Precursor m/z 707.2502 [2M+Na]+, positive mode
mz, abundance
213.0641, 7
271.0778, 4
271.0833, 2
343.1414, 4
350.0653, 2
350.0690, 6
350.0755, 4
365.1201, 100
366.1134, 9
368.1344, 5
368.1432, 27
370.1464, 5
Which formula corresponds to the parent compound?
C15H17F3N4O2
Which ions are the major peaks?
271.0778 C9H11F3N4NaO+
What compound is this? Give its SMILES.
CC(C)(CO)NC(=O)Nc1cnn(-c2ccccc2)c1C(F)(F)F
Instrument:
Bruker timsTOF Pro 2
Collision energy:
40 eV
CCS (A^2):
257.1
